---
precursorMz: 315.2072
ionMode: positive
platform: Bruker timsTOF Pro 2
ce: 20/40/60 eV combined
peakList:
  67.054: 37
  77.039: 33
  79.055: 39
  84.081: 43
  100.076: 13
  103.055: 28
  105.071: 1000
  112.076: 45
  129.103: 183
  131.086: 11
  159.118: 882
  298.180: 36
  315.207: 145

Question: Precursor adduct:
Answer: [M+H]+
Question: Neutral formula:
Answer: C19H26N2O2
Question: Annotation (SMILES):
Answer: Cc1cccc(C2(C(=O)N3CCCC(C(N)=O)C3)CCCC2)c1
